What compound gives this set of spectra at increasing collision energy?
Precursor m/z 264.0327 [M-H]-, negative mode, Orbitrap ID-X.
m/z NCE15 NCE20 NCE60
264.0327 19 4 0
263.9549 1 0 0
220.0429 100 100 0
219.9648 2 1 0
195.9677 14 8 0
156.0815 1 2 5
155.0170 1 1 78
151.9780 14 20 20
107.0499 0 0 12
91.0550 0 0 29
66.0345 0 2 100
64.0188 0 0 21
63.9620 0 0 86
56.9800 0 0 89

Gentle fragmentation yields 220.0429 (C11H10NO2S-) as the main ion, while stronger fragmentation makes 66.0345 (C4H4N-) the main ion.
Formula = C12H11NO4S
Smiles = c1cc(C(=O)O)cn1S(=O)(=O)c1ccc(C)cc1
